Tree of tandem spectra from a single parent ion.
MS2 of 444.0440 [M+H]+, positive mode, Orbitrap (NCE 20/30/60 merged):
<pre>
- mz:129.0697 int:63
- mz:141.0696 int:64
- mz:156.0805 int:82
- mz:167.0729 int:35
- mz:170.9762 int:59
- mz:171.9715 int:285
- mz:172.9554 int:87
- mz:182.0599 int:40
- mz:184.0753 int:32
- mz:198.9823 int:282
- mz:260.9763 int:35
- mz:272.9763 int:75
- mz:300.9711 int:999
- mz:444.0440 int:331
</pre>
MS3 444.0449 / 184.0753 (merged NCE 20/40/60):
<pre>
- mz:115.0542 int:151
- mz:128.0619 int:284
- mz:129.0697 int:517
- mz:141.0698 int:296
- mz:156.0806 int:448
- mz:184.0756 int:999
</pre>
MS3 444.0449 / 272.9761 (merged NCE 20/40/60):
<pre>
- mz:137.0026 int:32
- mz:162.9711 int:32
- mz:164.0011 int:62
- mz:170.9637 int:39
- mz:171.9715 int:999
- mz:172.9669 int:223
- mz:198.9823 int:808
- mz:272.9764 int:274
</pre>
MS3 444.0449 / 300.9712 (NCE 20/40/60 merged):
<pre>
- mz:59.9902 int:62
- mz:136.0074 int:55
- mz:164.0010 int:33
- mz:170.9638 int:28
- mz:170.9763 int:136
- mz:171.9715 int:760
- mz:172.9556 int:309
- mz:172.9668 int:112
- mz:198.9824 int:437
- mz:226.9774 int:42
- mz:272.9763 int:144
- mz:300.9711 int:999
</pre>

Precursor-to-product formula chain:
C20H16Cl2N5OS+, minus C8H6Cl2N4S gives C12H10NO+
C20H16Cl2N5OS+, minus C11H9NO gives C9H7Cl2N4S+
C20H16Cl2N5OS+, minus C10H9N gives C10H7Cl2N4OS+
Assigned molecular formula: C20H15Cl2N5OS. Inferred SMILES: Nn1c(SCC(=O)Nc2ccc3ccccc3c2)nnc1-c1ccc(Cl)c(Cl)c1. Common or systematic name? 2-{[4-amino-5-(3,4-dichlorophenyl)-4H-1,2,4-triazol-3-yl]sulfanyl}-N-(naphthalen-2-yl)acetamide.
